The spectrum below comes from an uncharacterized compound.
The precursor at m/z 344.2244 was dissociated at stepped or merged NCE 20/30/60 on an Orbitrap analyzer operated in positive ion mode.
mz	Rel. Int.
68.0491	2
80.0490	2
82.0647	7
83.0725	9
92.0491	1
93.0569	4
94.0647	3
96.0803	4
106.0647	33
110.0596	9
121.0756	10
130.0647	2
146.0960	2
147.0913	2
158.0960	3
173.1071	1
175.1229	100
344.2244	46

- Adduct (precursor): [M+H]+
- Suggest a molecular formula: C19H26FN5
- Please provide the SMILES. CC(C)c1ncnc(N(C)C2CCCN(Cc3ccccn3)C2)c1F
